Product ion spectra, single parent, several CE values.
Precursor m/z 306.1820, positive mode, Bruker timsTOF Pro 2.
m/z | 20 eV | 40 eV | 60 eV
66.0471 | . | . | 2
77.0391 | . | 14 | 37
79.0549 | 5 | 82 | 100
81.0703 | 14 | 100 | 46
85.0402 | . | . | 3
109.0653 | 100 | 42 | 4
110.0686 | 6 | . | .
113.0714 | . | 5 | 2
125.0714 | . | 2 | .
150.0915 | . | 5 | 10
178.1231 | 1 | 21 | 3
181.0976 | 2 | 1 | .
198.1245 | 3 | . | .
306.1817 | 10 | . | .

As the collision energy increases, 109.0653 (C7H9O+) gives way to 79.0549 (C6H7+) as the dominant ion.
ADDUCT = [M+H]+
FRAGMENTS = 178.1231 C11H16NO+; 109.0653 C7H9O+; 81.0703 C6H9+; 79.0549 C6H7+; 77.0391 C6H5+
FORMULA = C16H23N3O3
SMILES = CCn1cc(OC2COCC2NC(=O)C(C)=C2CCC2)cn1
